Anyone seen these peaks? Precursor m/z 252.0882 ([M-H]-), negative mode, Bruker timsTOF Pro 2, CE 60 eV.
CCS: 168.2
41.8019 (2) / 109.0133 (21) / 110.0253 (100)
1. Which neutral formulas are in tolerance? C13H19NS2 (-1.6 ppm), C12H15NO5 (+1.8 ppm), C10H20FNOS2 (-6.2 ppm), C13H16FNOS (+7.2 ppm); 10 CHNOPSFCl formulas within 10 ppm
2. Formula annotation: C12H15NO5
3. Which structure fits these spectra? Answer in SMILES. O=C(O)c1ccc(C(=O)NCC2CCCOC2)o1
